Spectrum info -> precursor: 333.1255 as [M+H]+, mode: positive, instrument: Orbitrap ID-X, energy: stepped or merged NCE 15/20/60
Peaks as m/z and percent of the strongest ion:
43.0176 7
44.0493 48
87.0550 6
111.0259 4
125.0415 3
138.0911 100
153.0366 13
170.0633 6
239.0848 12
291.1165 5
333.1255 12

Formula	C17H20N2O3S
Smiles	C(CNC(=O)NCCc1ccc(C(C)=O)s1)Oc1ccccc1
